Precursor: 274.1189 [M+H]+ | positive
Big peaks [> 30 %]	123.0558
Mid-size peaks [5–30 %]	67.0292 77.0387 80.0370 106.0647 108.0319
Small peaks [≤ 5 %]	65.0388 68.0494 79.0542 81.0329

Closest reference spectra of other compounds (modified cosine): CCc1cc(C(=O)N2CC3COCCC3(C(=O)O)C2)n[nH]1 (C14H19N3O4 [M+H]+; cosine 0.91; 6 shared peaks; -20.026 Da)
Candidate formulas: C6H17ClFN7O2 (0.0 ppm), C14H15N3O3 (+1.0 ppm), C10H19F3NO2P (+3.9 ppm), C8H17F2N3O5 (-7.3 ppm), C14H18ClF2N (+7.5 ppm); 26 CHNOPSFCl formulas within 10 ppm
Identify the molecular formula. C14H15N3O3
Identify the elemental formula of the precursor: C14H16N3O3+
Candidate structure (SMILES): CCc1cc(C(=O)Nc2ccc(C)c(C(=O)O)c2)n[nH]1
Instrument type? Bruker timsTOF Pro 2
Collision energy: 60 eV
CCS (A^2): 167.4
